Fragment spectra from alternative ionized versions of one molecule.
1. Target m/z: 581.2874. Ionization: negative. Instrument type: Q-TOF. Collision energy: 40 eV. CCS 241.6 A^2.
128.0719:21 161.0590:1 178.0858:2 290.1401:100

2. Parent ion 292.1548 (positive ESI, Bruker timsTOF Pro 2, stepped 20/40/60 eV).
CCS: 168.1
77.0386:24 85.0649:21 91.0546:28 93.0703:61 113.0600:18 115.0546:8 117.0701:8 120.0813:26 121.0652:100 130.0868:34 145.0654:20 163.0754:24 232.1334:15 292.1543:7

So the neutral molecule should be 291.1473 from 581.2874 as [2M-H]-; 291.1475 from 292.1548 as [M+H]+.
1. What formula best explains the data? C16H21NO4
2. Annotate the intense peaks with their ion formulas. from the [2M-H]- precursor, 290.1401 C16H20NO4-, 128.0719 C6H10NO2-
3. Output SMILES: Cc1ccccc1C(CC(=O)O)NC(=O)C1CCOCC1
